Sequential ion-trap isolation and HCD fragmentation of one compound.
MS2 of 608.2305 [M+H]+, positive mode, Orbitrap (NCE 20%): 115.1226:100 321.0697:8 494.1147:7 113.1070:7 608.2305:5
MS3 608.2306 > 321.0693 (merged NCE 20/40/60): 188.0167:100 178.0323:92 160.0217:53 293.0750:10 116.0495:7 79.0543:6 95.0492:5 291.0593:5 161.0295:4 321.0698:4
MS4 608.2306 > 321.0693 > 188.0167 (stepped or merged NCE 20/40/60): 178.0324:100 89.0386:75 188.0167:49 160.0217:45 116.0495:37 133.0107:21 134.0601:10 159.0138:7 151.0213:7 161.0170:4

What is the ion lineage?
C32H33F3N5O2S+ -(C14H20F3N3)-> C18H13N2O2S+ -(C8H7NO)-> C10H6NOS+
Best-fit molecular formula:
C32H32F3N5O2S
SMILES:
O=C(Nc1ccc(CN2CCN(CC)CC2)c(C(F)(F)F)c1)c1ccc(C)c(NC(=O)c2cncc(-c3cccs3)c2)c1
What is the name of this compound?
ALW-II-41-27
